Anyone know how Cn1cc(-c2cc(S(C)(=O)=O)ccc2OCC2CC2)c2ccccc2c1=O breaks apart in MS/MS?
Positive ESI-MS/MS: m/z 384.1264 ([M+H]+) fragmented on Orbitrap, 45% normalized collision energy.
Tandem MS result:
 mass/charge    Rel. Int.
-------------------------
     55.0540          154
    146.0596           52
    249.0786          253
    250.0861          124
    251.0940          295
    264.1018          132
    276.1022          126
    304.1340           65
    305.1415          123
    312.0690           52
    314.0484           41
    328.0641          290
    329.0722          116
    330.0796          999
    342.0793           41
    384.1266          172
